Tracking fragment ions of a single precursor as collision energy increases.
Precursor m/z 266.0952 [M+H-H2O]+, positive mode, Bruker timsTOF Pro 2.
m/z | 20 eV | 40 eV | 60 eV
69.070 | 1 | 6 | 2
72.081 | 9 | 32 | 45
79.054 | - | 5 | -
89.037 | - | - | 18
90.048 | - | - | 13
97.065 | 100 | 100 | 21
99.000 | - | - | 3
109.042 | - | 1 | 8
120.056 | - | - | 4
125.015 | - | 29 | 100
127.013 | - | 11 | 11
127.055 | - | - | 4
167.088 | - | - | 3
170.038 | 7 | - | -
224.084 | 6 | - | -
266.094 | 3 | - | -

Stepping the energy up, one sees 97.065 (C6H9O+) lose its lead to 125.015 (C7H6Cl+).
fragments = 125.015 C7H6Cl+; 97.065 C6H9O+; 90.048 C7H6+; 89.037 C7H5+; 72.081 C4H10N+
formula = C14H18ClNO3
smiles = CCC(C)(CC(=O)O)NC(=O)Cc1cccc(Cl)c1
